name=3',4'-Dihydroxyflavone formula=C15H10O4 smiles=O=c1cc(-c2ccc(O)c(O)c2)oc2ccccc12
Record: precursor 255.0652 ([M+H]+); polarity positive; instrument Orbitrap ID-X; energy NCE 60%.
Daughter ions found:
pico 65.038 intens. 45,
pico 93.033 intens. 43,
pico 95.049 intens. 70,
pico 111.044 intens. 24,
pico 121.028 intens. 100,
pico 135.044 intens. 58,
pico 152.062 intens. 20,
pico 153.070 intens. 29,
pico 161.023 intens. 48,
pico 181.065 intens. 46,
pico 209.060 intens. 25,
pico 255.065 intens. 89
